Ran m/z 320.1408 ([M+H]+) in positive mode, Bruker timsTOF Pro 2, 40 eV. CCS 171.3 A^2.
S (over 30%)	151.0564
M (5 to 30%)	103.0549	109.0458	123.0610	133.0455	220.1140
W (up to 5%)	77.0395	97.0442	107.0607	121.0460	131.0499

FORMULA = C16H18FN3O3
FRAGMENTS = 151.0564 C9H8FO+; 133.0455 C9H6F+; 109.0458 C7H6F+
SMILES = c1cc(CC)c(C(=O)NC2COCC2Oc2cn[nH]c2)cc1F
